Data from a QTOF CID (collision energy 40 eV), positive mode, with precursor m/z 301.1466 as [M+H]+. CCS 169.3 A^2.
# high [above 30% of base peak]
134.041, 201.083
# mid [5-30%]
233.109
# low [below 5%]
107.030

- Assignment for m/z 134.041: C8H5FN+
- Neutral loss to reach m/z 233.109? C3H4N2
- State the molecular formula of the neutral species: C16H17FN4O
- SMILES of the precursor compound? C(c1cccc(C#N)c1F)N1CC(OC)CC1c1ncc[nH]1
- Name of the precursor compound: 2-fluoro-3-{[(2S,4R)-2-(1H-imidazol-2-yl)-4-methoxypyrrolidin-1-yl]methyl}benzonitrile
